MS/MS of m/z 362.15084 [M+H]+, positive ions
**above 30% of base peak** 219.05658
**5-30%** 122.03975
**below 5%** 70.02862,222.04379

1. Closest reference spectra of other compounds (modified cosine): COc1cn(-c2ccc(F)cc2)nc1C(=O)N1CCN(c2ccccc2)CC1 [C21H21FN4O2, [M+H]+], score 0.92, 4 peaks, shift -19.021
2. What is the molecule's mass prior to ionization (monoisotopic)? 361.1438
3. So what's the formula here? C18H20FN3O4
4. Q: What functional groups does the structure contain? ester; amide; methoxy; benzene ring; piperidine; pyrazole; aryl fluoride
5. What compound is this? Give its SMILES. c1cc(-n2cc(OC)c(C(=O)N3CCC(C(=O)OC)CC3)n2)ccc1F
6. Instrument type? Orbitrap ID-X
7. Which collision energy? NCE 60
